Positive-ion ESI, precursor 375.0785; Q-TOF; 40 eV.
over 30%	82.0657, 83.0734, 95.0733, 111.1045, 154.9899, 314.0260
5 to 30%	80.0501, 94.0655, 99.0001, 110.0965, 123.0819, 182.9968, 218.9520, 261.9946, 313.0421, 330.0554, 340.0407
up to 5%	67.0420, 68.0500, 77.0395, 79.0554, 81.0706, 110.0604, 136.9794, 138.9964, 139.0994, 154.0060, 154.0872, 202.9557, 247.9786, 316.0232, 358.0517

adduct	[M+H]+
neutral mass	374.0703
precursor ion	C15H20ClN2O5S+
fragments	314.0260 C13H13ClNO4S+; 154.9899 C7H4ClO2+; 111.1045 C7H13N+; 95.0733 C6H9N+; 83.0734 C5H9N+
formula	C15H19ClN2O5S
rdbe	7
groups	carboxylic acid, amide, sulfonamide, benzene ring, aryl chloride
smiles	NC(=O)CC1CCCN(S(=O)(=O)c2ccc(C(=O)O)c(Cl)c2)CC1
